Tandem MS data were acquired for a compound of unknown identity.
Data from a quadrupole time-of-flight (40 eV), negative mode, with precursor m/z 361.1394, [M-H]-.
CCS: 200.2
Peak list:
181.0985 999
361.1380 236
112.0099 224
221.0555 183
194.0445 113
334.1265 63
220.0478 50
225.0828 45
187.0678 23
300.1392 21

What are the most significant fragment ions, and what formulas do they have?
334.1265 C18H21FNO2S-, 221.0555 C11H10FN2S-, 220.0478 C11H9FN2S-, 194.0445 C10H9FNS-, 112.0099 C4H4N2S-
Precursor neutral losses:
CHN (hydrogen cyanide) to 334.1265
Composition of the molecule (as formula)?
C19H23FN2O2S
What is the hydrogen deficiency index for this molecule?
9
Give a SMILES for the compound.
Cc1nc(NC(=O)C2CC(C)OC(C)C2)sc1Cc1ccc(F)cc1
Structure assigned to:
N-{5-[(4-fluorophenyl)methyl]-4-methyl-1,3-thiazol-2-yl}-2,6-dimethyloxane-4-carboxamide
